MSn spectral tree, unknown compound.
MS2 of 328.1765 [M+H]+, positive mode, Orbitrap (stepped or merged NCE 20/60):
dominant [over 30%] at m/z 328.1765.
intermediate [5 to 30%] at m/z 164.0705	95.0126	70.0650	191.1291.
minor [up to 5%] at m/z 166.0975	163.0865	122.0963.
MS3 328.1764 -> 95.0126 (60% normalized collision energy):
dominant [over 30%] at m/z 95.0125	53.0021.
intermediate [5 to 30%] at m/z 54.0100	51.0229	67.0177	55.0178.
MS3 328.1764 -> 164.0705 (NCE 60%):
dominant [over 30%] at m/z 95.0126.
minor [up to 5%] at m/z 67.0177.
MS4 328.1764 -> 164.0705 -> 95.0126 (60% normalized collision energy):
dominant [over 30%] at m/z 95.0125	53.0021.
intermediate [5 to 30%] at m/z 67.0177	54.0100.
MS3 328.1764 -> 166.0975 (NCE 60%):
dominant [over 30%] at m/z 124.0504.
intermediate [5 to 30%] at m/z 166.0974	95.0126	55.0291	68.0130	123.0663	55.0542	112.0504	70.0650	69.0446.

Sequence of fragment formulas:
C17H22N5O2+ -(C12H19N5)-> C5H3O2+
C17H22N5O2+ -(C8H12N4)-> C9H10NO2+ -(C4H7N)-> C5H3O2+
Formula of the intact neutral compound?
C17H21N5O2
Structure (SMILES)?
O=C(c1ccco1)N1CCN(c2cnnc(N3CCCC3)c2)CC1
